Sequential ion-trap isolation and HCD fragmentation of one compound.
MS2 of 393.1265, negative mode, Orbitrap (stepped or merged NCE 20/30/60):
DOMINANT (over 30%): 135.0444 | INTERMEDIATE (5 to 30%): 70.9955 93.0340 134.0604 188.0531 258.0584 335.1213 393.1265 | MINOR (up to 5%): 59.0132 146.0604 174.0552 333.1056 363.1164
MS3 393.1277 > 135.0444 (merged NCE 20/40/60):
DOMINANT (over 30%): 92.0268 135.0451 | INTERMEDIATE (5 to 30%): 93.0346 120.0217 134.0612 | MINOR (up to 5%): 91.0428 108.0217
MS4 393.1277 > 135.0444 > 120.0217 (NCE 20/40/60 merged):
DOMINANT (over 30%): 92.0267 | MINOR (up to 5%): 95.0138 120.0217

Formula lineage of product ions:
C22H21N2O3S- -(C14H14N2OS)-> C8H7O2- -(CH3)-> C7H4O2-
1. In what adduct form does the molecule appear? [M-H]-
2. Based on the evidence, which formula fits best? C22H22N2O3S
3. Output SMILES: c1ccc(C)c(-c2nc(C)c(CNC(=O)COc3ccc(C(C)=O)cc3)s2)c1
